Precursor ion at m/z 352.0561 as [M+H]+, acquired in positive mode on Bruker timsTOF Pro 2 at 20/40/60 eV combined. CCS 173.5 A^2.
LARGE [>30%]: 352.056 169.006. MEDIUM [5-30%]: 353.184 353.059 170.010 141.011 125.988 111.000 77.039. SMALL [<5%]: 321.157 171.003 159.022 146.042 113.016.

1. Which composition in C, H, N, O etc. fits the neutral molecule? C14H13ClF3NO4
2. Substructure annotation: carboxylic acid, amide, methoxy, benzene ring, pyrrolidine, trifluoromethyl, aryl chloride
3. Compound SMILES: COc1cc(C(=O)N2CCC(C(=O)O)(C(F)(F)F)C2)ccc1Cl
